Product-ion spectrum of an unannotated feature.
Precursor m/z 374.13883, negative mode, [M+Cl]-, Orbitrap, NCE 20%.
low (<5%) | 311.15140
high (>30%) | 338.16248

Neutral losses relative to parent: ClH (hydrogen chloride) to 338.16248. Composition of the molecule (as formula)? C18H21N5O2. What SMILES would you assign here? O(C)c1cccc2c(NC3CC(Cn4ccnc4)CC3O)ncnc12.
